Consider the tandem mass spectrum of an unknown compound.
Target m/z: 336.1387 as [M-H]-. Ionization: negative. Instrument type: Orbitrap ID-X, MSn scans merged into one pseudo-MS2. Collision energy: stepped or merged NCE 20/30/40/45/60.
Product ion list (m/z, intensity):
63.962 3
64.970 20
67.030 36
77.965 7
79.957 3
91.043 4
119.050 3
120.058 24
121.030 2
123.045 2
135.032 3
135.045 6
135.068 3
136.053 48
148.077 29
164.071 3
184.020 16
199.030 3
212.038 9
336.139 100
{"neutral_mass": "337.1460", "precursor_ion": "C16H22N3O3S-", "fragments": "212.038 C9H10NO3S-, 120.058 C8H8O-, 91.043 C6H5N-, 77.965 NO2S-, 67.030 C3H3N2-, 64.970 HO2S-", "formula": "C16H23N3O3S", "rdbe": "7", "groups": "sulfonamide, benzene ring, imidazole", "smiles": "CCOc1ccc(S(=O)(=O)NCCCn2ccnc2)c(C)c1C"}
